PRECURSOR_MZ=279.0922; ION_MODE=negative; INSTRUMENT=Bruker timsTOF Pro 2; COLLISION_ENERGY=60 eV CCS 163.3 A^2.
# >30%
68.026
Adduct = [M-H]-
Candidate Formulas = C12H16N4O2S (+0.3 ppm), C7H16F4N4OS (+4.9 ppm), C9H14F6N2O (-5.6 ppm), C9H18Cl2N6 (+8.8 ppm), C8H12N10S (+9.9 ppm); 30 CHNOPSFCl formulas within 10 ppm
Formula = C12H16N4O2S
Rdbe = 7
Groups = sulfonamide, benzene ring
Smiles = CCc1ccccc1S(=O)(=O)NCCn1cnnc1
Name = 2-ethyl-N-[2-(4H-1,2,4-triazol-4-yl)ethyl]benzene-1-sulfonamide
